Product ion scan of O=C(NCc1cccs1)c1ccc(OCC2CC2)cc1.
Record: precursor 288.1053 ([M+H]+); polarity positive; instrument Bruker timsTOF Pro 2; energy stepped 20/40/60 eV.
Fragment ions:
m/z=93.034, I=6 C6H5O+ / m/z=97.011, I=100 C5H5S+ / m/z=121.029, I=57 C7H5O2+ / m/z=175.076, I=68 C11H11O2+
CCS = 173.7
